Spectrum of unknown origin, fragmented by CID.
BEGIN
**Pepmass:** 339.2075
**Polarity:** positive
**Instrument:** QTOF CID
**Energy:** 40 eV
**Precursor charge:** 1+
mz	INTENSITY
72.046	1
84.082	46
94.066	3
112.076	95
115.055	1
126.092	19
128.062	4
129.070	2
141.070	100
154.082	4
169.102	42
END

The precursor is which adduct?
[M+H]+
Formula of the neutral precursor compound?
C21H26N2O2
SMILES:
c12ccccc1ccc(CC(C)NC(=O)C1CCN(C(C)=O)CC1)c2
